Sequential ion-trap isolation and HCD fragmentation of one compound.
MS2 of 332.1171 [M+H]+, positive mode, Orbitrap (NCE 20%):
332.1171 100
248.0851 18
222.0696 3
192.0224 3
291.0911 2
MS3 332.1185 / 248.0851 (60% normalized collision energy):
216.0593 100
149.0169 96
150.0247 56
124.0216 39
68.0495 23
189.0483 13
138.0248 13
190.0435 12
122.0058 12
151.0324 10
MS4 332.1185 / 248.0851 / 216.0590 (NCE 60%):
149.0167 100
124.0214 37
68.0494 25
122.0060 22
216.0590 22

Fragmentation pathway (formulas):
C15H18N5O2S+, minus C3H4N2O gives C12H14N3OS+, minus CH4O gives C11H10N3S+
Question: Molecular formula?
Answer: C15H17N5O2S
Question: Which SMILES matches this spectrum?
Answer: COC1CC(c2nnc(C)o2)N(c2ncnc3sc(C)cc23)C1
